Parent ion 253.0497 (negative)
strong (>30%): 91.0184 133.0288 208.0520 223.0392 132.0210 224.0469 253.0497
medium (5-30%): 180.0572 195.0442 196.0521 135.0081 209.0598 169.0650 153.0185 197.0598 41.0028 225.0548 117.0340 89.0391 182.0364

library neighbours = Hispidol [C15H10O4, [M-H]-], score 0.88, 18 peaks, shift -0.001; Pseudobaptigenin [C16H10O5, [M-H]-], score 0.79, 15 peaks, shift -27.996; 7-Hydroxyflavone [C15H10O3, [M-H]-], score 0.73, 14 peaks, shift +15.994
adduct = [M-H]-
neutral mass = 254.0579
formula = C15H10O4
class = Isoflavonoids / Isoflav-2-enes
groups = phenol; benzene ring
smiles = O=c1c(-c2ccc(O)cc2)coc2cc(O)ccc12
name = daidzein
instrument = Orbitrap ID-X
collision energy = 60% (normalized)
